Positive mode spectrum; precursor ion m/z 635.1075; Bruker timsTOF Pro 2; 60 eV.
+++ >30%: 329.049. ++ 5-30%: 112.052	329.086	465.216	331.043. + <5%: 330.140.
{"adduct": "[2M+Na]+", "formula": "C15H15ClN2OS"}
